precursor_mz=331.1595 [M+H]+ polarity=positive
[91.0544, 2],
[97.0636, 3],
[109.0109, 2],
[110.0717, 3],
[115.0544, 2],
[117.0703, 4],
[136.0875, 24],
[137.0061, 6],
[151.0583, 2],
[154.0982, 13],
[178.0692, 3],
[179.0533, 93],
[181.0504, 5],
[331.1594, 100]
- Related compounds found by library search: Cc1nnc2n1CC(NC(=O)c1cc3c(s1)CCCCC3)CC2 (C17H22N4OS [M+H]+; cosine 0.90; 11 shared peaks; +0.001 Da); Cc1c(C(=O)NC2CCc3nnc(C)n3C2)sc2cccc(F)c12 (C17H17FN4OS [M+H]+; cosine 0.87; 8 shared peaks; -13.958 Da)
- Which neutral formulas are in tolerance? C17H22N4OS (+2.4 ppm), C14H20F2N4O3 (+5.7 ppm), C19H20F2N2O (-6.5 ppm), C14H26N4OS2 (-7.8 ppm); 46 CHNOPSFCl formulas within 10 ppm
- Proposed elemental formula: C17H22N4OS
- Interpreted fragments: 179.0533 C10H11OS+; 137.0061 C7H5OS+; 136.0875 C7H10N3+
- The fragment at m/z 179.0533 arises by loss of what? C7H12N4
- Structure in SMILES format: Cc1nnc2n1CC(NC(=O)c1cc3c(s1)CCC(C)C3)CC2
- MS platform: Bruker timsTOF Pro 2
- Energy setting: 20/40/60 eV combined
- CCS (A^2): 185.9
